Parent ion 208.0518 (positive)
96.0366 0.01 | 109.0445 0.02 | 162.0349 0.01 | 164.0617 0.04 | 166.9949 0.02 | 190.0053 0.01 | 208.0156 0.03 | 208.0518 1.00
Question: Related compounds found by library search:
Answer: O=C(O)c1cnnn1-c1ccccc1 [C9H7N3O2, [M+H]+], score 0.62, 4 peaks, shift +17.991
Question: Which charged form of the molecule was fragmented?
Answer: [M+H]+
Question: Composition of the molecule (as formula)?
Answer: C9H6FN3O2
Question: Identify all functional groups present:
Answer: carboxylic acid, benzene ring, aryl fluoride
Question: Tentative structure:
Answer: O=C(O)c1cnnn1-c1cccc(F)c1
Question: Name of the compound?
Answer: 1-(3-fluorophenyl)-1H-1,2,3-triazole-5-carboxylic acid
Question: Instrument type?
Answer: Orbitrap ID-X
Question: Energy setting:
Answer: NCE 20%
